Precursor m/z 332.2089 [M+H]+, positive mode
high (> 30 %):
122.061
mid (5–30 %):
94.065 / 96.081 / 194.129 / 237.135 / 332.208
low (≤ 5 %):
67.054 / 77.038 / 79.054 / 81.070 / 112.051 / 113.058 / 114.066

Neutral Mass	331.2008
Candidate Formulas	C14H26FN5O3 (-1.0 ppm), C17H25N5O2 (+2.4 ppm), C15H30N3O3P (-2.6 ppm), C12H23F2N9 (-8.5 ppm), C22H25N3 (-9.7 ppm); 17 CHNOPSFCl formulas within 10 ppm
Formula	C17H25N5O2
Groups	amide
Smiles	Cc1ccc(C(=O)NC2CCCCC2Cc2n[nH]c(=O)n2C)n1C
Instrument	Bruker timsTOF Pro 2
Collision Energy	20/40/60 eV combined
Ccs	185.2
